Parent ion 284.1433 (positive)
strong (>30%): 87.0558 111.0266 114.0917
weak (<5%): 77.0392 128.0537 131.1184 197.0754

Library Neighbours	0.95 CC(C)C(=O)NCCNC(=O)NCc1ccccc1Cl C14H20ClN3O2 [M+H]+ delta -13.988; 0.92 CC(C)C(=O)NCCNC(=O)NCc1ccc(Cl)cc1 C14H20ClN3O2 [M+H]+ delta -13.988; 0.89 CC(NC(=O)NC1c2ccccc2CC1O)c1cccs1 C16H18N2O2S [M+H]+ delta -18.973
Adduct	[M+H]+
Candidate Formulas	C13H21N3O2S (+2.0 ppm), C12H23ClFNO3 (+3.4 ppm), C18H18FNO (-4.3 ppm), C10H25N3O2S2 (-9.9 ppm); 20 CHNOPSFCl formulas within 10 ppm
Formula	C13H21N3O2S
Groups	amide; urea; thiophene
Smiles	CC(C)C(=O)NCCNC(=O)NCCc1cccs1
Instrument	Bruker timsTOF Pro 2
Collision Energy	40 eV
Ccs	165.6
